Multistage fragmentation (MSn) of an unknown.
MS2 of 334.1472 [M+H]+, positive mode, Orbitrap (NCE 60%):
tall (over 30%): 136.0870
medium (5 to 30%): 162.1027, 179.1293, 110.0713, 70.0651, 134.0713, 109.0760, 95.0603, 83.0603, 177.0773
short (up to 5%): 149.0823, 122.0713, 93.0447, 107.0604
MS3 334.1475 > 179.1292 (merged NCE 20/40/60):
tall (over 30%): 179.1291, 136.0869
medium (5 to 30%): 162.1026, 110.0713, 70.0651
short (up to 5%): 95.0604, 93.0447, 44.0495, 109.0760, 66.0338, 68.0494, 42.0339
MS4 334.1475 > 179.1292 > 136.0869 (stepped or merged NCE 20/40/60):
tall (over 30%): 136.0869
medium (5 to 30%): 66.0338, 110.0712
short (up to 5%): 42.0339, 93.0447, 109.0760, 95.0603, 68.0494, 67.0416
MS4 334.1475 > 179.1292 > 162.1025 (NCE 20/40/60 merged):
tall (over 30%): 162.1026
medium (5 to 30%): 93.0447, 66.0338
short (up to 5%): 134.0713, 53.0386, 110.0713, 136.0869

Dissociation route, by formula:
C16H18F2N5O+ -(C7H3F2NO)-> C9H15N4+ -(C2H5N)-> C7H10N3+
C16H18F2N5O+ -(C7H3F2NO)-> C9H15N4+ -(H3N)-> C9H12N3+
{"formula": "C16H17F2N5O", "smiles": "Cc1ccc(N2CCN(C(=O)Nc3cc(F)cc(F)c3)CC2)nn1"}
